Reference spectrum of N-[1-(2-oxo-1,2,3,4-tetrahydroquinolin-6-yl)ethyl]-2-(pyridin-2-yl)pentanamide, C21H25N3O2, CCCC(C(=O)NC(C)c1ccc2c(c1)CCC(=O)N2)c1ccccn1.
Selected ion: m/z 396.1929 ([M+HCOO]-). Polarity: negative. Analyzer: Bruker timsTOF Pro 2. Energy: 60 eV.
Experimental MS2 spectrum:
**small** 144.083 [C10H10N-]
**medium** 144.045 [C9H6NO-],154.065 [C11H8N-],157.053 [C10H7NO-]
**large** 170.061 [C11H8NO-],172.076 [C11H10NO-]
Collision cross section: 201.2
